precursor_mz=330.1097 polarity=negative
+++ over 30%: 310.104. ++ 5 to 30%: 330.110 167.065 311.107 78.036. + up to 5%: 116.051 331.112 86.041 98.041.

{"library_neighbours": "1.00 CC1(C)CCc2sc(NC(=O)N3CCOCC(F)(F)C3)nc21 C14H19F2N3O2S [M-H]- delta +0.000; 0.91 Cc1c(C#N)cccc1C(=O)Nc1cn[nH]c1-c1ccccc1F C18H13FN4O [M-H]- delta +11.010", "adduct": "[M-H]-", "formula": "C14H19F2N3O2S", "precursor_ion": "C14H18F2N3O2S-", "smiles": "CC1CCc2nc(NC(=O)N3CCOCC(F)(F)C3)sc2C1", "instrument": "Bruker timsTOF Pro 2", "collision_energy": "20/40/60 eV combined", "ccs": "180.1"}
